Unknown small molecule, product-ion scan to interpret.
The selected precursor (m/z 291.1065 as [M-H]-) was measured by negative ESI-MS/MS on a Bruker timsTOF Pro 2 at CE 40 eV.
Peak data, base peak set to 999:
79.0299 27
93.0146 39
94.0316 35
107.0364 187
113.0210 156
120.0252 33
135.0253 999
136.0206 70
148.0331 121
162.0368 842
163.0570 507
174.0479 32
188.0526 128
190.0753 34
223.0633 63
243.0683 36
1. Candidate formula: C14H14F2N4O
2. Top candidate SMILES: O=C(Cn1ccnn1)NC1(c2ccc(F)cc2F)CCC1
